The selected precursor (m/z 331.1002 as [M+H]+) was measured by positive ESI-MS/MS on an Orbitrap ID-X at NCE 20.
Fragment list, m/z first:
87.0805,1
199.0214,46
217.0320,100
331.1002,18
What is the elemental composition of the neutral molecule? C18H18O4S. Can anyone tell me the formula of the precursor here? C18H19O4S+. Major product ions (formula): 217.0320 C12H9O2S+; 199.0214 C12H7OS+. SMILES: CCOC(=O)C(C)(C)Oc1cccc2c3ccccc3[s+]([O-])c12.
